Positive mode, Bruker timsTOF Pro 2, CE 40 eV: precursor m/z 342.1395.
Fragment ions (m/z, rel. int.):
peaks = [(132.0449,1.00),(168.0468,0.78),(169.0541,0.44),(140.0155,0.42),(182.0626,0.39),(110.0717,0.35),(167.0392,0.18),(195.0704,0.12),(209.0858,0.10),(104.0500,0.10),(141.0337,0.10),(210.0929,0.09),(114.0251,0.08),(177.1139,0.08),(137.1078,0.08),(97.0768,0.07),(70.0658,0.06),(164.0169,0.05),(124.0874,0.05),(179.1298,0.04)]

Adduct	[M+H]+
Precursor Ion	C17H20N5OS+
Formula	C17H19N5OS
Rdbe	11
Name	2-({[4-cyclopropyl-5-(pyrrolidin-1-yl)-4H-1,2,4-triazol-3-yl]sulfanyl}methyl)-1,3-benzoxazole
Smiles	c1ccc2oc(CSc3nnc(N4CCCC4)n3C3CC3)nc2c1
